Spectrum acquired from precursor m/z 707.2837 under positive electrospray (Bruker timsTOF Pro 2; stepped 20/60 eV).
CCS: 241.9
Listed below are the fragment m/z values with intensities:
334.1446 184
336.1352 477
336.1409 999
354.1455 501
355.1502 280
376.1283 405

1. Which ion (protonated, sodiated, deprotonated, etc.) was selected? [2M+H]+
2. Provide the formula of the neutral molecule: C19H19N3O4
3. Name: N-[(2R,3S)-2-(1,3-dimethyl-1H-pyrazol-4-yl)oxolan-3-yl]-1-oxo-1H-isochromene-4-carboxamide
4. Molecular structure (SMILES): Cc1nn(C)cc1C1OCCC1NC(=O)c1coc(=O)c2ccccc12
